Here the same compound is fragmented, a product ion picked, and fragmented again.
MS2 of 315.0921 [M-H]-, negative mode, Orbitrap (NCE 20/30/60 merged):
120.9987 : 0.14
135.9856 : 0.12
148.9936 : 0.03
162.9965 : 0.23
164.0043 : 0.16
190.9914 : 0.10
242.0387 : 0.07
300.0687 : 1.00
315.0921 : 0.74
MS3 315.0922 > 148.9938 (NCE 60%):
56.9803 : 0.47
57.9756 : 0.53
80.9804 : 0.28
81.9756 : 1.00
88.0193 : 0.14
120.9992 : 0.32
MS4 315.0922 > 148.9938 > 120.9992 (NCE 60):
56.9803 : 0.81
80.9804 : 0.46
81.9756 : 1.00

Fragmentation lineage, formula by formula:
C15H15N4O2S- -(C8H12N3O)-> C7H3NOS- -(CO)-> C6H3NS-
formula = C15H16N4O2S
smiles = CCn1nc(C)cc1C(=O)Nc1nc2ccc(OC)cc2s1
